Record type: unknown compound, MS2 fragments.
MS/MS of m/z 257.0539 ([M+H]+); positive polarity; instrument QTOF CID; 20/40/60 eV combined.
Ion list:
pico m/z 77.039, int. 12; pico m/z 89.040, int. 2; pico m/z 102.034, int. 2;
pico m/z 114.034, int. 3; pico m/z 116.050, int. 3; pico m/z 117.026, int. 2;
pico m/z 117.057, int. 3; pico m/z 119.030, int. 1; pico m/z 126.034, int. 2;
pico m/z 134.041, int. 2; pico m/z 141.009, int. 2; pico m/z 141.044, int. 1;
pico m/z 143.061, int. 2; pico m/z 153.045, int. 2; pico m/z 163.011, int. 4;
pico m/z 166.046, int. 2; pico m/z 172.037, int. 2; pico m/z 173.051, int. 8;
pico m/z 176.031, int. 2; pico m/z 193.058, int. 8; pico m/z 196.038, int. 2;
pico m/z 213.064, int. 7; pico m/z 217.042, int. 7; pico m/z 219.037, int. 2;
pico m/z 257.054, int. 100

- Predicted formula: C11H7F3N2O2
- Elucidated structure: O=C(O)c1cnn(-c2ccccc2)c1C(F)(F)F
